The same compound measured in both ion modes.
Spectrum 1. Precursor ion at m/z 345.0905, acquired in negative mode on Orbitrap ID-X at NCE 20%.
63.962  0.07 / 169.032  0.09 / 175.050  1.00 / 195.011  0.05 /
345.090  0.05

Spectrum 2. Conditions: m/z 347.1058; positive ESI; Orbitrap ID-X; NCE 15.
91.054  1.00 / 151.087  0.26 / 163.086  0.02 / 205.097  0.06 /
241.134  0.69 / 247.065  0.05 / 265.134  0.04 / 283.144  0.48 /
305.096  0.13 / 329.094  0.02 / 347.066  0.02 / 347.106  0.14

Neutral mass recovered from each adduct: 346.0978 from 345.0905 as [M-H]-; 346.0985 from 347.1058 as [M+H]+.
Candidate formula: C17H18N2O4S
Assign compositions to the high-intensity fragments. from the [M+H]+ precursor, 305.096 C15H17N2O3S+, 151.087 C8H11N2O+, 91.054 C7H7+
Identify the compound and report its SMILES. CC(=O)Nc1cccc(NC(=O)CS(=O)(=O)Cc2ccccc2)c1
Compound: N-[3-(acetylamino)phenyl]-2-(benzylsulfonyl)acetamide
